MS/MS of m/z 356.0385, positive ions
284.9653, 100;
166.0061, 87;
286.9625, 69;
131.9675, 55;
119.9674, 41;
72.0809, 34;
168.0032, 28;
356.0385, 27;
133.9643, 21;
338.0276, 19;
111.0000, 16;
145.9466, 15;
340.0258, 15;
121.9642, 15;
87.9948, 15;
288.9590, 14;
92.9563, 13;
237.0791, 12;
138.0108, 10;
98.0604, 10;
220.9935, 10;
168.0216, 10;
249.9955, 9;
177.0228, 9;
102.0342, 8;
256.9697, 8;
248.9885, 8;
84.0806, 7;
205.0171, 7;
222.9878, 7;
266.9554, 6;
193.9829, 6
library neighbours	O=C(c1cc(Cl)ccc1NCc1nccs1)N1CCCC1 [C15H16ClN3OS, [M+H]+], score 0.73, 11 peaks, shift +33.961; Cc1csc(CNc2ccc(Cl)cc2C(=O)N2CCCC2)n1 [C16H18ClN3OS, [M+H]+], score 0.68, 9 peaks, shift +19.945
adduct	[M+H]+
neutral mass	355.0313
formula	C15H15Cl2N3OS
fragments	338.0276 C15H14Cl2N3S+; 284.9653 C11H7Cl2N2OS+; 237.0791 C12H14ClN2O+; 166.0061 C8H5ClNO+; 131.9675 C4H3ClNS+; 119.9674 C3H3ClNS+; 111.0000 C6H4Cl+; 72.0809 C4H10N+
smiles	O=C(c1cc(Cl)ccc1NCc1ncc(Cl)s1)N1CCCC1
name	4-chloro-N-[(5-chloro-1,3-thiazol-2-yl)methyl]-2-(pyrrolidine-1-carbonyl)aniline
instrument	Bruker timsTOF Pro 2
collision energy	20/40/60 eV combined
ccs	178.7
